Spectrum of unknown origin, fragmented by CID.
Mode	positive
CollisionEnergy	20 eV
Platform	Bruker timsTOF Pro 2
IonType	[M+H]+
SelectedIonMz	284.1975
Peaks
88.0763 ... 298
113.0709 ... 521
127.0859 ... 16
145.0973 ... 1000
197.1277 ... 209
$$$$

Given [M+H]+, one obtains M = 284.1975 - 1.0073 = 283.1902 Da.
Accurate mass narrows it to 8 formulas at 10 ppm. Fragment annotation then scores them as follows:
C11H26FN3O4 -1.8 ppm, 15%
C14H25N3O3 +2.2 ppm, 100%
C9H26ClN7O +5.3 ppm, 25%
C8H26N7O2P +5.9 ppm, 75%
C12H22FN7 -6.5 ppm, 41%
Selected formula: C14H25N3O3 (error +2.2 ppm, RDBE 4).
Candidate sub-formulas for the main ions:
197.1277 C10H17N2O2+, loss of C4H9NO
145.0973 C6H13N2O2+, loss of C8H13NO
113.0709 C5H9N2O+, loss of C9H17NO2
88.0763 C4H10NO+, loss of C10H16N2O2
Bond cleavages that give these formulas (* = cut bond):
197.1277 *C(=O)CN(*)C(=O)NC1CCCC(C)C1
145.0973 *N1CC(=O)N(CCOC)C1
113.0709 *CCN1CN(*)CC1=O
88.0763 *CN(*)CCOC
We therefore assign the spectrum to COCCN1CN(C(=O)NC2CCCC(C)C2)CC1=O, a compound of formula C14H25N3O3.
